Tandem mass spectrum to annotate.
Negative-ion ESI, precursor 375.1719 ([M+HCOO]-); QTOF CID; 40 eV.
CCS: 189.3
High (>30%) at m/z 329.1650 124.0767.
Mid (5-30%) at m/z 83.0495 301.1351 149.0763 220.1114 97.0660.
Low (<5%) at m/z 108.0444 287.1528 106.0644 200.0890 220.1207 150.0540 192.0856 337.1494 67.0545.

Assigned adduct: [M+HCOO]-. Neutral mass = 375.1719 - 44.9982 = 330.1737 Da.
Even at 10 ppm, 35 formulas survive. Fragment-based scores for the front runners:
C19H23FN2O2 -2.0 ppm, 99%
C12H20F2N8O +2.7 ppm, 99%
C11H22N8O4 -8.2 ppm, 99%
The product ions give C19H23FN2O2 and C11H22N8O4 the same support; formula: C19H23FN2O2 (-2.0 ppm, RDBE 9).
Consistent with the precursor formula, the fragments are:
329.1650 C19H22FN2O2-, loss of formic acid from the adduct (CH2O2)
149.0763 C10H10F-, loss of C10H14N2O4
124.0767 C7H10NO-, loss of C13H14FNO3
108.0444 C6H6NO-, loss of C14H18FNO3
106.0644 C7H8N-, loss of C13H16FNO4
97.0660 C6H9O-, loss of C14H15FN2O3
Bond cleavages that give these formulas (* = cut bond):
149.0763 *C1(c2ccc(F)cc2)CCC1
124.0767 *CCc1c(C)noc1C
108.0444 *Cc1c(C)noc1C
All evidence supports C19H23FN2O2 with the connectivity Cc1noc(C)c1CCC(=O)NCC1(c2ccc(F)cc2)CCC1.
